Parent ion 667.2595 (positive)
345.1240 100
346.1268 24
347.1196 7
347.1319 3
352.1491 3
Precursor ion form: [2M+Na]+
State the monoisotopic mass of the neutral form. 322.1351
Based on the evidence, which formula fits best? C16H22N2O3S
Give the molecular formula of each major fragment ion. 345.1240 C16H22N2NaO3S+
Instrument: Bruker timsTOF Pro 2
CE: 20/40/60 eV combined
CCS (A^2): 246.1
